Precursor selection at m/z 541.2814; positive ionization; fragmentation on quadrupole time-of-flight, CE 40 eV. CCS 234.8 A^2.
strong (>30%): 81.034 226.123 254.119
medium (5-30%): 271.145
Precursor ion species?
[2M+H]+
Determine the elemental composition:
C16H18N2O2
Which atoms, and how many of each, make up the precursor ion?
C32H37N4O4+
Top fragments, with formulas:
254.119 C16H16NO2+; 226.123 C15H16NO+; 81.034 C5H5O+
Compound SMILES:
CC1c2ccccc2CCN1C(=O)c1ccc(CN)o1
